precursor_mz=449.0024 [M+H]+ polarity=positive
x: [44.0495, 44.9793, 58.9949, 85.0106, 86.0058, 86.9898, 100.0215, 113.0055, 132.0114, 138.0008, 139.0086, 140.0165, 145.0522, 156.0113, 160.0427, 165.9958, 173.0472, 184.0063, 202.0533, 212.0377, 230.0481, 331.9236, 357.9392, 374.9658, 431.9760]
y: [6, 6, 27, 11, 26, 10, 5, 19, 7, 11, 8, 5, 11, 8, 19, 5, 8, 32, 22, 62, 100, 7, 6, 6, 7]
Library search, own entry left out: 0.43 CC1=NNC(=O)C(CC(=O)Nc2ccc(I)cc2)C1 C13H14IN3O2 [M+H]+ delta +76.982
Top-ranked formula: C15H17IN2O4S
What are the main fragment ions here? 230.0481 C9H12NO4S+, 212.0377 C9H10NO3S+, 184.0063 C7H6NO3S+
Annotation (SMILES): CCOC(=O)C(N)CSC1CC(=O)N(c2ccc(I)cc2)C1=O
Which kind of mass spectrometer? Orbitrap ID-X, MSn scans merged into one pseudo-MS2
Collision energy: merged NCE 20/30/40/60
